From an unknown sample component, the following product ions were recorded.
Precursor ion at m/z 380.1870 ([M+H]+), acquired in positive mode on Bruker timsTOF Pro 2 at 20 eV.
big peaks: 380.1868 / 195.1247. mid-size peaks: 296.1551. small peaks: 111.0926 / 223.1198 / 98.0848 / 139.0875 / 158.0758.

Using [M+H]+, the arithmetic 380.1870 - 1.0073 gives 379.1797 Da for M.
Of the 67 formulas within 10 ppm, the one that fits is C16H25N7O2S (+1.8 ppm, RDBE 8).
Going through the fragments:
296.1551 C13H22N5OS+, loss of C3H4N2O
223.1198 C10H15N4O2+, loss of C6H11N3S
195.1247 C9H15N4O+, loss of C7H11N3OS
111.0926 C6H11N2+, loss of C10H15N5O2S
Which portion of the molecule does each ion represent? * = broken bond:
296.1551 *CN1CCN(CC(=O)Nc2nnc(CC(C)C)s2)CC1
223.1198 *C(=O)CN1CCN(Cc2noc(C)n2)CC1
195.1247 *CN1CCN(Cc2noc(C)n2)CC1
111.0926 *CN1CCN(C*)CC1
Verdict: Cc1nc(CN2CCN(CC(=O)Nc3nnc(CC(C)C)s3)CC2)no1 (formula C16H25N7O2S).
